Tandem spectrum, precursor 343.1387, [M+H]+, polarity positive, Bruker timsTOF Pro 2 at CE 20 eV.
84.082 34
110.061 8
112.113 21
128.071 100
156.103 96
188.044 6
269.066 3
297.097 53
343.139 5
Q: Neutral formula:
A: C15H17F3N4O2
Q: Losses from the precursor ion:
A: C2H6O (ethanol) to 297.097
Q: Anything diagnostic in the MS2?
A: 84.082 = tetrahydropyridinium (piperidine type)
Q: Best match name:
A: ethyl 4-{[3-cyano-6-(trifluoromethyl)pyridin-2-yl]amino}piperidine-1-carboxylate
Q: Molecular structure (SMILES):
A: CCOC(=O)N1CCC(Nc2nc(C(F)(F)F)ccc2C#N)CC1
